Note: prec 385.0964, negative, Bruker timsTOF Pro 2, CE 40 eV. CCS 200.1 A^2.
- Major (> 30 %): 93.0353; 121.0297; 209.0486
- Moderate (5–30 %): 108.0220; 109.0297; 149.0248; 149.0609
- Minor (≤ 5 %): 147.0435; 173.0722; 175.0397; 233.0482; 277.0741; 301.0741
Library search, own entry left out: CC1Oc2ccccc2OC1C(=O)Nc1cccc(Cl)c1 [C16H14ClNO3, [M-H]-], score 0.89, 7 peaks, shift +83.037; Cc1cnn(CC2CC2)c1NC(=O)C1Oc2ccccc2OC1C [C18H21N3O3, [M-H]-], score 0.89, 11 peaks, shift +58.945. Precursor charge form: [M-H]-. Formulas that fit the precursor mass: C20H19ClN2O4 (+0.9 ppm), C18H21ClF2N2OS (+1.4 ppm), C10H19FN6O7S (+4.4 ppm); 169 CHNOPSFCl formulas within 10 ppm. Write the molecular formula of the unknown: C20H19ClN2O4. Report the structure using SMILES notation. CC1Oc2ccccc2OC1C(=O)Nc1ccc(N2CCCC2=O)c(Cl)c1.
